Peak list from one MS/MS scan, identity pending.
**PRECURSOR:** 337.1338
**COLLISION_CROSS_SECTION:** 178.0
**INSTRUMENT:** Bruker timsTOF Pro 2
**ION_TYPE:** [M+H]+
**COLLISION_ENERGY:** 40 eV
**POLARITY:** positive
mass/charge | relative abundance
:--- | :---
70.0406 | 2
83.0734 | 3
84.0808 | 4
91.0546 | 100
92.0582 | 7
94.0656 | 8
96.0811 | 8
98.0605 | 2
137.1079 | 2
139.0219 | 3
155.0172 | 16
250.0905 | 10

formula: C15H20N4O3S
smiles: Cc1cccc(S(=O)(=O)N2CCCC(O)(Cn3ccnn3)C2)c1
